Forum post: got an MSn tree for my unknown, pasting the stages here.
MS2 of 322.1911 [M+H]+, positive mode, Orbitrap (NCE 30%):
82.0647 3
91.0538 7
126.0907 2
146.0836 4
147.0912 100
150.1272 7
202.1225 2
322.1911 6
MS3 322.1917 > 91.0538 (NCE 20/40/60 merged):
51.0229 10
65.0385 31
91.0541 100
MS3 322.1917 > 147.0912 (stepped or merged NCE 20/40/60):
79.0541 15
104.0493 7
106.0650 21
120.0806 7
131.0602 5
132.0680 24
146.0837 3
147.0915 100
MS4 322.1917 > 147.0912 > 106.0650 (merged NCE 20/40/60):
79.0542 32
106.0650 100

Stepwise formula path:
C20H24N3O+ -(C13H17N3O)-> C7H7+
C20H24N3O+ -(C11H13NO)-> C9H11N2+ -(C2H3N)-> C7H8N+
Empirical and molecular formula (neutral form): C20H23N3O. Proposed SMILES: N(C(=O)Nc1cn(C)c2ccccc12)C(C)CCc1ccccc1.
